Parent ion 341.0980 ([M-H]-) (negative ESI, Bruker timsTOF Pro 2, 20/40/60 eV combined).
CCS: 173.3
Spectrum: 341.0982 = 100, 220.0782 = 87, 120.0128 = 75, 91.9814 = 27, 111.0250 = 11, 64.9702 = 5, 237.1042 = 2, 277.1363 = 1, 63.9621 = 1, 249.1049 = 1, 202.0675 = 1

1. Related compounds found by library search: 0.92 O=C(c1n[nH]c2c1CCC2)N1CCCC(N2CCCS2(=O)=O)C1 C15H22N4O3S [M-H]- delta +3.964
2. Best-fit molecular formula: C15H19FN2O4S
3. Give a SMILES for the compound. Fc1ccc(O)c(C(=O)N2CCCC(N3CCCS3(=O)=O)C2)c1
4. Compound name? 2-[1-(5-fluoro-2-hydroxybenzoyl)piperidin-3-yl]-1lambda6,2-thiazolidine-1,1-dione
